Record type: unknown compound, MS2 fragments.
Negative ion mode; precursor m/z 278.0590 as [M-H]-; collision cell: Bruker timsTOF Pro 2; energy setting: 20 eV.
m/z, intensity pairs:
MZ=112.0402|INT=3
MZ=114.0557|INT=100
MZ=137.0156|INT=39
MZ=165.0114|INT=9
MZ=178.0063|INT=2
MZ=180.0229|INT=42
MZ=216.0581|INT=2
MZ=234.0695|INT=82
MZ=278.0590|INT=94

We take [M-H]-, so the intact neutral weighs 278.0590 + 1.0073 = 279.0663 Da.
Accurate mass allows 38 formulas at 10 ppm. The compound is C14H14ClNO3 (+0.2 ppm, 8 rings plus double bonds).
Fragment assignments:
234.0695 C13H13ClNO-, loss of carbon dioxide (CO2)
180.0229 C9H7ClNO-, loss of C5H6O2
165.0114 C9H6ClO-, loss of C5H7NO2
137.0156 C8H6Cl-, loss of C6H7NO3
114.0557 C5H8NO2-, loss of C9H5ClO
112.0402 C5H6NO2-, loss of C9H7ClO
Possible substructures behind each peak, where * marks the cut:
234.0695 *C1CCN(C(=O)C2Cc3ccc(Cl)cc32)C1
180.0229 *N(*)C(=O)C1Cc2ccc(Cl)cc21
165.0114 *C(=O)C1Cc2ccc(Cl)cc21
137.0156 *C1Cc2ccc(Cl)cc21
Note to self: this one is O=C(O)C1CCN(C(=O)C2Cc3ccc(Cl)cc32)C1, C14H14ClNO3.
